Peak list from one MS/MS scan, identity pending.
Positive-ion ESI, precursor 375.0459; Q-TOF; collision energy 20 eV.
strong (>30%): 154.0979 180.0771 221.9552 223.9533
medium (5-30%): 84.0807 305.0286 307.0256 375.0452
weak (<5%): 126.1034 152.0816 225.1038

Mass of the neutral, [M+H]+ basis: 375.0459 - 1.0073 = 374.0386 Da
The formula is C16H15BrN4O2 (+2.1 ppm, RDBE 11).
Reading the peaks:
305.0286 C14H14BrN2O+, loss of C2H2N2O
221.9552 C9H5BrNO+, loss of C7H11N3O
180.0771 C8H10N3O2+, loss of C8H6BrN
154.0979 C7H12N3O+, loss of C9H4BrNO
84.0807 C5H10N+, loss of C11H6BrN3O2; tetrahydropyridinium (piperidine type)
The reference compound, C1CCCN(C(=O)c2[nH]c3ccccc3c2Br)C1c1ncon1, has the formula C16H15BrN4O2.
